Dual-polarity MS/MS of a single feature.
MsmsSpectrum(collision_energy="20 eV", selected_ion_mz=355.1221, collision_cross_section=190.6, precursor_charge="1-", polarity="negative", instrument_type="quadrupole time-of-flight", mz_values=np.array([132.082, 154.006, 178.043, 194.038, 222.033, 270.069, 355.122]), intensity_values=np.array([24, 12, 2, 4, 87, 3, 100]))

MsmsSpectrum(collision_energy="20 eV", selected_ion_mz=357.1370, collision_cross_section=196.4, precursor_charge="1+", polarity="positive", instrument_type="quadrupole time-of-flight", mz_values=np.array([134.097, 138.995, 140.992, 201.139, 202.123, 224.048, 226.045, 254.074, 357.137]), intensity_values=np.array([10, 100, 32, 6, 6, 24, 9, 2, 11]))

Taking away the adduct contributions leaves 356.1294 from 355.1221 as [M-H]-, 356.1297 from 357.1370 as [M+H]+.
Question: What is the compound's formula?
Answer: C20H21ClN2O2
Question: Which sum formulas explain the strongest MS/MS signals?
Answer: from the [M+H]+ precursor, 224.048 C11H11ClNO2+, 202.123 C13H16NO+, 201.139 C13H17N2+, 138.995 C7H4ClO+, 134.097 C9H12N+
Question: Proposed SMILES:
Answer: O=C(CCCNC(=O)c1ccc(Cl)cc1)Nc1ccc2c(c1)CCC2
